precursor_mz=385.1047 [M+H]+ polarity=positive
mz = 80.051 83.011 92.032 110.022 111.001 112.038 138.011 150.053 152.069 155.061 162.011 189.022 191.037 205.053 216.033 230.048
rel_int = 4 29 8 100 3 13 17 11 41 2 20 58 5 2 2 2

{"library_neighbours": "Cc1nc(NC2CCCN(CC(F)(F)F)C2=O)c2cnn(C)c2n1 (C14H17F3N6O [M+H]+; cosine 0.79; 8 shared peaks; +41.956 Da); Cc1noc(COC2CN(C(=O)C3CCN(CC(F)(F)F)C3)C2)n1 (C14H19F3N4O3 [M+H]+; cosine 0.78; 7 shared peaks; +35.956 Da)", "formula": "C17H16ClF3N4O", "precursor_ion": "C17H17ClF3N4O+", "fragments": "191.037 C10H8ClN2+, 152.069 C6H9F3N+, 150.053 C6H7F3N+, 112.038 C3H5F3N+, 110.022 C3H3F3N+, 92.032 C3H4F2N+, 83.011 C2H2F3+", "smiles": "O=C(NC1CCN(CC(F)(F)F)C1)c1ccnc(-c2ccc(Cl)cc2)n1", "name": "2-(4-chlorophenyl)-N-[1-(2,2,2-trifluoroethyl)pyrrolidin-3-yl]pyrimidine-4-carboxamide", "instrument": "Bruker timsTOF Pro 2", "collision_energy": "60 eV", "ccs": "192.0"}
